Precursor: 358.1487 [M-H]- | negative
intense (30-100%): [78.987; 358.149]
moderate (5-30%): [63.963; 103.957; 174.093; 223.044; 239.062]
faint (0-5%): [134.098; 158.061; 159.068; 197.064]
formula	C20H25NO3S
fragments	174.093 C11H12NO-, 78.987 CH3O2S-, 63.963 O2S-
groups	amide, sulfone, benzene ring
smiles	CC(C)c1cccc(NC(=O)CS(=O)(=O)Cc2cc(C)ccc2C)c1
name	2-[(2,5-dimethylphenyl)methanesulfonyl]-N-[3-(propan-2-yl)phenyl]acetamide
instrument	Bruker timsTOF Pro 2
collision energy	20/40/60 eV combined
ccs	183.1
